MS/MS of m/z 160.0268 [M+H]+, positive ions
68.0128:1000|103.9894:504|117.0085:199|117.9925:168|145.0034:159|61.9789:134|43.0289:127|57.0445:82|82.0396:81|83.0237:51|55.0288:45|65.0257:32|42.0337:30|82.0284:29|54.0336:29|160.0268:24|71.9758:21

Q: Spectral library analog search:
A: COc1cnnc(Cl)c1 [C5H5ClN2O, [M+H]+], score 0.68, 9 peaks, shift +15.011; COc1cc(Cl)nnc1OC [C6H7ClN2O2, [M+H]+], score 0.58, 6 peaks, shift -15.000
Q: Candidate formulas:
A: C4H6N3O2P (-1.5 ppm), C5H6ClN3O (-2.6 ppm)
Q: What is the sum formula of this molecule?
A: C5H6ClN3O
Q: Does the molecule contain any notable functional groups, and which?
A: methoxy; aryl chloride
Q: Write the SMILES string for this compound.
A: COc1cc(Cl)nnc1N
Q: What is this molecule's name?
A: 6-Chloro-4-methoxypyridazin-3-amine
Q: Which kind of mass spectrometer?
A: Orbitrap ID-X
Q: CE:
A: NCE 60%
